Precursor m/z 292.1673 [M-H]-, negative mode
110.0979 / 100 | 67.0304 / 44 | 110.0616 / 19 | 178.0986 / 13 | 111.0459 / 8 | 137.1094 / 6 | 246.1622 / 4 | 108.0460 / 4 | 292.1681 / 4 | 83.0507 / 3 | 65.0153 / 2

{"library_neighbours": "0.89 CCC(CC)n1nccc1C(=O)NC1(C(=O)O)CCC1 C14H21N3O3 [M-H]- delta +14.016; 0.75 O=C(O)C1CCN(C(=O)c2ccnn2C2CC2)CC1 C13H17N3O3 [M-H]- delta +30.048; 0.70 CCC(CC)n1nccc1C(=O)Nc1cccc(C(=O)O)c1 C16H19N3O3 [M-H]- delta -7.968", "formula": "C15H23N3O3", "fragments": "246.1622 C14H20N3O-; 178.0986 C9H12N3O-; 137.1094 C8H13N2-; 111.0459 C6H7O2-; 110.0616 C6H8NO-; 108.0460 C6H6NO-; 83.0507 C5H7O-; 67.0304 C3H3N2-", "rdbe": "6", "smiles": "C(CC)(CC)n1nccc1C(=O)NC1(C(=O)O)CCCC1", "instrument": "Bruker timsTOF Pro 2", "collision_energy": "40 eV"}
